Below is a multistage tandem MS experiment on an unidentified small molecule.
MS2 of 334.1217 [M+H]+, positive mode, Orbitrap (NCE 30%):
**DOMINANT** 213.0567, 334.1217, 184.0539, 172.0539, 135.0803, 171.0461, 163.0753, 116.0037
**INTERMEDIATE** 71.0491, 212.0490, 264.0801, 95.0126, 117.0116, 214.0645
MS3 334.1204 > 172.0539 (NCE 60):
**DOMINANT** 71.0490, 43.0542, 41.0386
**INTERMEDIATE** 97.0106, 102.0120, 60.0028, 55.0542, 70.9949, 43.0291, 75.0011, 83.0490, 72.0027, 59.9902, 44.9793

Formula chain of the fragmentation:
C16H20N3O3S+ -(C10H10O2)-> C6H10N3OS+
{"formula": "C16H19N3O3S", "smiles": "Cc1cccc(C)c1OCC(=O)Nc1nnc(C2CCCO2)s1", "name": "2-(2,6-dimethylphenoxy)-N-(5-tetrahydro-2-furanyl-1,3,4-thiadiazol-2-yl)acetamide"}
